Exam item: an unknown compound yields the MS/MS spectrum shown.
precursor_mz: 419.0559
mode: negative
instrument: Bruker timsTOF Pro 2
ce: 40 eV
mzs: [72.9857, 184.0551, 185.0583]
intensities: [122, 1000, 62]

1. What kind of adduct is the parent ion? [M-H]-
2. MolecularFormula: C16H16ClF3N4O2S
3. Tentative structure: O=C(NCc1ccc(Cl)c(C(F)(F)F)c1)Nc1nnc(C2CCOCC2)s1
